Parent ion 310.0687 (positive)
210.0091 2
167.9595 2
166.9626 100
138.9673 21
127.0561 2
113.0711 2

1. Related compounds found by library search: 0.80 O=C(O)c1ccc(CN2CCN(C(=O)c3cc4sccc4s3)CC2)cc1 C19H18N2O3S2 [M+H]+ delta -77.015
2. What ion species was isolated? [M+H]+
3. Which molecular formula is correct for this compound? C13H15N3O2S2
4. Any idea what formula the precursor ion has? C13H16N3O2S2+
5. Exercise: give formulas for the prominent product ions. 166.9626 C7H3OS2+, 138.9673 C6H3S2+
6. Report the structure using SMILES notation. s1ccc2sc(C(=O)N3CCN(C(=O)NC)CC3)cc12
7. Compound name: N-methyl-4-{thieno[3,2-b]thiophene-2-carbonyl}piperazine-1-carboxamide
8. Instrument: Bruker timsTOF Pro 2
9. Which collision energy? 40 eV
